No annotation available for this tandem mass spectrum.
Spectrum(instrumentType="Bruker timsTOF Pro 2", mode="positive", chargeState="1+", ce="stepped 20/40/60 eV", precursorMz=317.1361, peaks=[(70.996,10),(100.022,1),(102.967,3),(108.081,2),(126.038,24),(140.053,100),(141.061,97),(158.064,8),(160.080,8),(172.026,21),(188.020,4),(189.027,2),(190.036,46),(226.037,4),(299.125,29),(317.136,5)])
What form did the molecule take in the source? [M+H]+
Which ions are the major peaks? 299.125 C14H23N2OS2+, 190.036 C7H12NOS2+, 141.061 C7H11NS+, 140.053 C7H10NS+, 126.038 C6H8NS+
Composition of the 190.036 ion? C7H12NOS2+
Mass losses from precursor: H2O (water) to 299.125
What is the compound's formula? C14H24N2O2S2
Substructures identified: amide; thiazole
Translate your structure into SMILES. CC(C)CNC(=O)C(C)S(=O)Cc1csc(C(C)C)n1
